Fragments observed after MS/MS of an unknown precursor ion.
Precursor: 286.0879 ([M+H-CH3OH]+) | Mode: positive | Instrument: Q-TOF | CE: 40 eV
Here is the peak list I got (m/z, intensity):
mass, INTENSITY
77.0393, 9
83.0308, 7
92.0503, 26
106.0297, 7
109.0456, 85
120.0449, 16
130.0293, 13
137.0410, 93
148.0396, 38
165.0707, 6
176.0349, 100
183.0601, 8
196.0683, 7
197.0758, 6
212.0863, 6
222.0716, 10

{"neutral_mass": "317.1063", "precursor_ion": "C16H13FNO3+", "diagnostic_ions": "109.0456 = fluorobenzyl", "formula": "C17H16FNO4", "rdbe": "10", "smiles": "COCc1cc(NC(=O)c2cc(F)ccc2C)cc(C(=O)O)c1"}
